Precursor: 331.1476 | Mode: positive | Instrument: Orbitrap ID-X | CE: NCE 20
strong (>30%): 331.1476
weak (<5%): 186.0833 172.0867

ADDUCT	[M+H]+
NEUTRAL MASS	330.1405
FORMULA	C16H16F2N6
SMILES	Cc1nc(C(F)F)cc(N2CCN(c3ncccc3C#N)CC2)n1
